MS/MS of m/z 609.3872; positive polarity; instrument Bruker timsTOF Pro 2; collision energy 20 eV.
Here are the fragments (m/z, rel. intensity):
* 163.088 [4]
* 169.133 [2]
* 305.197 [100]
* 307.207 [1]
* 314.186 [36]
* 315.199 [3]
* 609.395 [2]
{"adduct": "[2M+H]+", "formula": "C16H24N4O2", "fragments": "305.197 C16H25N4O2+; 163.088 C9H11N2O+", "groups": "urea; benzene ring", "smiles": "CC(NC(=O)NC1CCCCC1)c1ccc(NC(N)=O)cc1", "name": "1-{1-[4-(carbamoylamino)phenyl]ethyl}-3-cyclohexylurea"}
